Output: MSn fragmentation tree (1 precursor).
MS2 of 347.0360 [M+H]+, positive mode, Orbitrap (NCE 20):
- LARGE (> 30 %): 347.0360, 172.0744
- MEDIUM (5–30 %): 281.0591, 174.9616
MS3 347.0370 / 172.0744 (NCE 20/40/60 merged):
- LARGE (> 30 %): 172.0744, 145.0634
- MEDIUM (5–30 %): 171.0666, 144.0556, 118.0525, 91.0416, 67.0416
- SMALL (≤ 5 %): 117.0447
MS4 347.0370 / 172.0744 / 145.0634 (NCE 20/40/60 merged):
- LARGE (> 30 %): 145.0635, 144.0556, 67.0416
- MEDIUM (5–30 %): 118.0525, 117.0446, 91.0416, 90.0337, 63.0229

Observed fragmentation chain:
C15H12ClN4O2S+, minus C6H4ClO2S gives C9H8N4+, minus CHN gives C8H7N3+
{"formula": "C15H11ClN4O2S", "smiles": "c1cc(NS(=O)(=O)c2cccc(Cl)c2)ncc1-c1cncnc1"}
